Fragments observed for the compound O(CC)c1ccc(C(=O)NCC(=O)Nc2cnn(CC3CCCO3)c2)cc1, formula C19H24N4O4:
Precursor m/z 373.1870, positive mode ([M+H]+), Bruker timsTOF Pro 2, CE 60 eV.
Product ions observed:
# ABUNDANT, 30-100%
121.029 [C7H5O2+]
# LESS ABUNDANT, 5-30%
93.034 [C6H5O+]	149.061 [C9H9O2+]
